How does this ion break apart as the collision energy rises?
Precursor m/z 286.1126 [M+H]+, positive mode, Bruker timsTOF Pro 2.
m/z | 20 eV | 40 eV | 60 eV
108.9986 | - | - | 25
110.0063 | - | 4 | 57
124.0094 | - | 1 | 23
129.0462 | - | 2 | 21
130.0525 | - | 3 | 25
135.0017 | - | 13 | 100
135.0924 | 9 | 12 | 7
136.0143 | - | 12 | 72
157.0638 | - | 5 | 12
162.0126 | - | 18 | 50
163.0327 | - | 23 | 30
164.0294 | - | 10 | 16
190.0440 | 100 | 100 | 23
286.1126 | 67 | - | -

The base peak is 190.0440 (C9H8N3S+) when the collision energy is low and 135.0017 (C6H3N2S+) when it is high.
- Chemical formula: C14H15N5S
- What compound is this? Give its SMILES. c1(N2CC(n3nc(C)cc3C)C2)ncnc2sccc12
